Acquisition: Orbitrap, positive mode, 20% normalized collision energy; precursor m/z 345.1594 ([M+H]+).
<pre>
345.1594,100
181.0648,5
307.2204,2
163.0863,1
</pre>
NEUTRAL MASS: 344.1525
CANDIDATE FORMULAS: C14H24N4O4S (+0.9 ppm), C22H20N2O2 (-1.0 ppm), C16H31Cl2FS (+4.0 ppm); 32 CHNOPSFCl formulas within 5 ppm
FORMULA: C22H20N2O2
FRAGMENTS: 181.0648 C13H9O+
SMILES: CC(=O)N(C)c1ccc(NC(=O)c2ccc(-c3ccccc3)cc2)cc1
